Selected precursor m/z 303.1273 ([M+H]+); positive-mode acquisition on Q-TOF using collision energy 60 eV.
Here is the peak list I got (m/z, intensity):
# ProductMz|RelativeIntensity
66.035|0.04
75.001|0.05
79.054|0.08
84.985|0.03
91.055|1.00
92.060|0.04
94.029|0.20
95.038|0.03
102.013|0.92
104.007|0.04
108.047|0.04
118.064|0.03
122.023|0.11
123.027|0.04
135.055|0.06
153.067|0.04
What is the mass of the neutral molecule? 302.1201. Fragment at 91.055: C7H7+. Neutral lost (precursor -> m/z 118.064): C7H11N3OS. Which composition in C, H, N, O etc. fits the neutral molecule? C15H18N4OS. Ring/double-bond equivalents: 9. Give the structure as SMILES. O=C(Nc1nncs1)NC(c1ccccc1)C1CCCC1. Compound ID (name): 1-[cyclopentyl(phenyl)methyl]-3-(1,3,4-thiadiazol-2-yl)urea.
